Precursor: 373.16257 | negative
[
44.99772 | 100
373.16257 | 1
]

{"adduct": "[M+HCOO]-", "formula": "C16H20N6O2", "smiles": "CCNC(=O)N1CCN(C(=O)c2cccc(-n3ccnn3)c2)CC1", "name": "N-ethyl-4-[3-(1H-1,2,3-triazol-1-yl)benzoyl]piperazine-1-carboxamide", "instrument": "Orbitrap ID-X, MSn scans merged into one pseudo-MS2", "collision_energy": "merged NCE 15/20/40/60"}
